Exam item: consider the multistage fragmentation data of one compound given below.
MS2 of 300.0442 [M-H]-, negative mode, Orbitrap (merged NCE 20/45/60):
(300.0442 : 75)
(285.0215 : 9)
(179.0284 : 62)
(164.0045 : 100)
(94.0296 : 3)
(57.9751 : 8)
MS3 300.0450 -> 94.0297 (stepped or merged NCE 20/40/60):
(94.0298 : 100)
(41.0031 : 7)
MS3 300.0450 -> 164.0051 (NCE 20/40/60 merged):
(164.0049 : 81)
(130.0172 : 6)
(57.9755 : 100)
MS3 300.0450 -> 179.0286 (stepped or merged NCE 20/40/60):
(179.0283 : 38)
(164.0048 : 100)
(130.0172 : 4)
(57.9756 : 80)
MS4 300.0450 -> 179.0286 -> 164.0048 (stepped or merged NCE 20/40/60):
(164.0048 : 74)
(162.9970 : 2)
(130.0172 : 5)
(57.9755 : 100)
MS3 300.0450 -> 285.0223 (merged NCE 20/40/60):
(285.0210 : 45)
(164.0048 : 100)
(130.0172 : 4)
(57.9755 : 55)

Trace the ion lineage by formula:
C14H10N3O3S- -(C9H6N2O2S)-> C5H4NO-
C14H10N3O3S- -(C7H6NO2)-> C7H4N2OS-
C14H10N3O3S- -(C6H3NO2)-> C8H7N2OS- -(CH3)-> C7H4N2OS-
C14H10N3O3S- -(CH3)-> C13H7N3O3S-
Formula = C14H11N3O3S
Smiles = COc1ccc2nc(Nc3ncccc3C(=O)O)sc2c1
